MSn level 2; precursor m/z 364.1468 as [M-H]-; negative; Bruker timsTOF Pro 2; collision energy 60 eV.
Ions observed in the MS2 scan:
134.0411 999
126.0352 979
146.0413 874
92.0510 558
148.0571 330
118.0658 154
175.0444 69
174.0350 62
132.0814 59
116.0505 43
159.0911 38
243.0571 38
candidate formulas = C21H20FN3O2 (+0.3 ppm), C14H20FN9S (-1.5 ppm), C12H26ClF2N3O5 (+3.2 ppm), C16H20F5N3O (+3.9 ppm), C21H23N3OS (-5.8 ppm); 70 CHNOPSFCl formulas within 10 ppm
formula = C21H20FN3O2
fragments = 175.0444 C10H6FNO-, 148.0571 C9H7FN-, 146.0413 C9H5FN-, 134.0411 C8H5FN-, 132.0814 C9H10N-, 126.0352 C9H4N-, 118.0658 C8H8N-, 92.0510 C6H6N-
smiles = O=C(Cc1c[nH]c2ccc(F)cc12)NC1CCCN(c2ccccc2)C1=O
